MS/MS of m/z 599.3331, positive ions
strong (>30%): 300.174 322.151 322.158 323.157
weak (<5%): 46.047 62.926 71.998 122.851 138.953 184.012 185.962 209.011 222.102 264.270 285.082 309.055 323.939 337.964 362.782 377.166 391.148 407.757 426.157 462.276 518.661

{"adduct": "[2M+H]+", "formula": "C17H21N3O2", "precursor_ion": "C34H43N6O4+", "fragments": "222.102 C14H12N3+", "rdbe": "9", "smiles": "CNC1CCCN(C(=O)Cc2cc3ccccc3[nH]c2=O)C1", "instrument": "Bruker timsTOF Pro 2", "collision_energy": "40 eV", "ccs": "221.2"}
